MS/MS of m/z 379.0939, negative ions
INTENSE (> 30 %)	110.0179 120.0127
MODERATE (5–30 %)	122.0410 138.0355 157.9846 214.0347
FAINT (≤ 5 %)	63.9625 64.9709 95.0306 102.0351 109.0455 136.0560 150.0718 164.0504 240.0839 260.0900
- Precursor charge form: [M-H]-
- Formulas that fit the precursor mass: C18H18F2N2O3S (+1.5 ppm), C11H21ClF3N4O3P (+5.2 ppm), C15H22FO8P (-6.5 ppm); 165 CHNOPSFCl formulas within 10 ppm
- Write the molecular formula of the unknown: C18H18F2N2O3S
- What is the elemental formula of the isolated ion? C18H17F2N2O3S-
- 2D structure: Cc1ccc(CNC(=O)c2ccc(F)c(S(=O)(=O)N3CCC3)c2)cc1F
- MS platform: Bruker timsTOF Pro 2
- Which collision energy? 40 eV
- CCS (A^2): 190.9
